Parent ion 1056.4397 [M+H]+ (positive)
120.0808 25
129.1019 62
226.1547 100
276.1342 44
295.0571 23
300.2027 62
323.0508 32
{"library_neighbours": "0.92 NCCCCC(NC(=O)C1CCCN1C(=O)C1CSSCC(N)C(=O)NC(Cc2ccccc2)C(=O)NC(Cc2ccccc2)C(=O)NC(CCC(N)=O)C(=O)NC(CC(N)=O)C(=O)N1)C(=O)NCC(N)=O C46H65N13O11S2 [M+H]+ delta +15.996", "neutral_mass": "1055.4317", "formula": "C46H65N13O12S2", "fragments": "300.2027 C13H26N5O3+; 120.0808 C8H10N+", "smiles": "O=C(N)CC1NC(=O)C(CCC(N)=O)NC(=O)C(Cc2ccccc2)NC(=O)C(Cc2ccc(O)cc2)NC(=O)C(N)CSSCC(C(=O)N2CCCC2C(=O)NC(CCCCN)C(=O)NCC(N)=O)NC1=O", "name": "Lypressin", "instrument": "Orbitrap ID-X", "collision_energy": "NCE 30%"}
